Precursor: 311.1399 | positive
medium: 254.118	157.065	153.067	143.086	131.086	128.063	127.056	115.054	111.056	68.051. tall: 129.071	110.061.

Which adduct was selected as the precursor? [M+H]+
Formulas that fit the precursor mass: C13H21F3N2OS (-0.1 ppm), C18H18N2O3 (+2.8 ppm), C12H23ClN2O5 (+9.9 ppm); 39 CHNOPSFCl formulas within 10 ppm
Determine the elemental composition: C18H18N2O3
Elucidated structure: Cc1noc(C)c1CN1C(=O)CC2(CCc3ccccc32)C1=O
Instrument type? Bruker timsTOF Pro 2
Which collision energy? 40 eV
Collision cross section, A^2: 172.4
